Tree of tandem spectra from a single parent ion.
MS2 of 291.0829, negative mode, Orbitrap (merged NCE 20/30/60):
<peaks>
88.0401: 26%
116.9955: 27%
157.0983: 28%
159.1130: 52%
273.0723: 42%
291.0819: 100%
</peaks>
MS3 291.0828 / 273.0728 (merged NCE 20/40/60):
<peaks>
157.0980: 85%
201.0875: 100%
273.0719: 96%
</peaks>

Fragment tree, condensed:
C10H15N2O8-, minus H2O gives C10H13N2O7-
1. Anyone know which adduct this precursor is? [M-H]-
2. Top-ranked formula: C10H16N2O8
3. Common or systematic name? EDTA
4. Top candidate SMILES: O=C(O)CN(CCN(CC(=O)O)CC(=O)O)CC(=O)O
